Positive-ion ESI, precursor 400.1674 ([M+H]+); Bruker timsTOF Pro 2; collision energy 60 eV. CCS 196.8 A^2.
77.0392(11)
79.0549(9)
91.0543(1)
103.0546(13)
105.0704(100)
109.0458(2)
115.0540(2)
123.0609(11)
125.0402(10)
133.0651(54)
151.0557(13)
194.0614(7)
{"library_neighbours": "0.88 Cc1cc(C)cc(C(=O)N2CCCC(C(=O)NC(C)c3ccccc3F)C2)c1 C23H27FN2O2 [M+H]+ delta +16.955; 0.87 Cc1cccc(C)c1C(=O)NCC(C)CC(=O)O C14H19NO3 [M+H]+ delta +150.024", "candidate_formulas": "C15H27ClF5NO3 (+0.4 ppm), C18H23F2N3O5 (-1.1 ppm), C21H22FN3O4 (+1.7 ppm), C16H23ClFN7O2 (+3.9 ppm), C16H25N5O5S (+6.2 ppm); 113 CHNOPSFCl formulas within 10 ppm", "formula": "C21H22FN3O4", "rdbe": "12", "smiles": "O=C(CNC(=O)N1CCOc2cc(F)ccc2C1)NC1CCOc2ccccc21"}
